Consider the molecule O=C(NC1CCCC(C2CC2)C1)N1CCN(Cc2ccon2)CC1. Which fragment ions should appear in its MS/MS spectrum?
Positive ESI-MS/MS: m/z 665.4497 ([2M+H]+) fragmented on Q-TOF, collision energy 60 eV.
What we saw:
above 30% of base peak: m/z 168.1135 [C8H14N3O+]
5-30%: m/z 99.0912 [C5H11N2+] / 125.0714 [C6H9N2O+] / 194.0955
CCS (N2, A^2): 266.7
